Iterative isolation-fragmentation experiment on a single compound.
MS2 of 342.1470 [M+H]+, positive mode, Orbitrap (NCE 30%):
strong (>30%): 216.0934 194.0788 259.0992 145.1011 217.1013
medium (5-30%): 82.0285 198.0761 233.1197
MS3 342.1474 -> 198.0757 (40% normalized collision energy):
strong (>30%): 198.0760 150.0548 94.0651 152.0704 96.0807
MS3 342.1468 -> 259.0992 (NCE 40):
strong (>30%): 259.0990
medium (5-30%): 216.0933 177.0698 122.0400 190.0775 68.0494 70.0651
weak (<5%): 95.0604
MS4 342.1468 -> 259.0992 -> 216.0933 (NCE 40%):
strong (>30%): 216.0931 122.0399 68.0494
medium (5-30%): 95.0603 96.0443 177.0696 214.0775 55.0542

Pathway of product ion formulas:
C16H17FN7O+ -(C3H5N3)-> C13H12FN4O+ -(CHNO)-> C12H11FN3+
Question: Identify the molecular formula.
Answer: C16H16FN7O
Question: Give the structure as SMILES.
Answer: Cn1nncc1C(=O)NC1CCc2nnc(-c3ccc(F)cc3)n2C1
